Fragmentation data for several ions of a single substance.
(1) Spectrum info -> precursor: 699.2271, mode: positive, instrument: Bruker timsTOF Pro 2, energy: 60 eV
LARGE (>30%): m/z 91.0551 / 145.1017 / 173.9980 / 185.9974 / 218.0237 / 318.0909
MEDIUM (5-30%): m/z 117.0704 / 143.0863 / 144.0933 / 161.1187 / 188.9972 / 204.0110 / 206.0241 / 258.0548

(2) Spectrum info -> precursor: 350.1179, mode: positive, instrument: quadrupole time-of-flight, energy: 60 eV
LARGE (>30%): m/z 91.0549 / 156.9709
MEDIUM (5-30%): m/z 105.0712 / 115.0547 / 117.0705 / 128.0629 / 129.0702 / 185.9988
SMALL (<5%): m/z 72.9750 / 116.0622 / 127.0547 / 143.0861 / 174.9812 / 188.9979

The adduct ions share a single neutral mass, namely 349.1099 from 699.2271 as [2M+H]+, 349.1106 from 350.1179 as [M+H]+.
Question: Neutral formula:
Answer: C16H19N3O4S
Question: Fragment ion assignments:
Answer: from the [2M+H]+ precursor, 318.0909 C15H16N3O3S+, 185.9974 C5H4N3O3S+, 173.9980 C4H4N3O3S+, 145.1017 C11H13+, 91.0551 C7H7+
Question: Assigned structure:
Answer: C1CC(c2ccccc2)CN(S(=O)(=O)c2cc(C(=O)OC)n[nH]2)C1
